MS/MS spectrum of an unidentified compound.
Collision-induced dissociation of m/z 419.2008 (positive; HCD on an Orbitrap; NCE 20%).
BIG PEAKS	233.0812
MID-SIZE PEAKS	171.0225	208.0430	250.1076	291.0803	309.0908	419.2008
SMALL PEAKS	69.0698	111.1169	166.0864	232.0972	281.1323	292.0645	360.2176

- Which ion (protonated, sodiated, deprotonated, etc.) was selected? [M+H]+
- Assigned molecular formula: C22H30N2O4S
- Any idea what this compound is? 3,4-dimethylcyclohexyl 4-(2,5-dimethoxyphenyl)-6-methyl-2-thioxo-1,2,3,4-tetrahydropyrimidine-5-carboxylate
- Any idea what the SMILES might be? c1(OC)ccc(OC)cc1C1NC(=S)NC(C)=C1C(=O)OC1CCC(C)C(C)C1
